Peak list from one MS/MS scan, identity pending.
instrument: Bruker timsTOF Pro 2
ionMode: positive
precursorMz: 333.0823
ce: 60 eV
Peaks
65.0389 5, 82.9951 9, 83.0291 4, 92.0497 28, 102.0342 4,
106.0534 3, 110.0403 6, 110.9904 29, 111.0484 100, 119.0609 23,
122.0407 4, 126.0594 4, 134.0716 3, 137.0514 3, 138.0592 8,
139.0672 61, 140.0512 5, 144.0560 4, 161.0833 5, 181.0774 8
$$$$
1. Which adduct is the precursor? [M+H]+
2. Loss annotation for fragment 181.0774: C6H4N2OS
3. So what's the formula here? C15H13FN4O2S
4. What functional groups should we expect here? amide; aniline nitrogen; benzene ring; thiophene; aryl fluoride
5. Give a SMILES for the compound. CC(=O)Nc1ccc(F)c(NCc2noc(-c3ccsc3)n2)c1
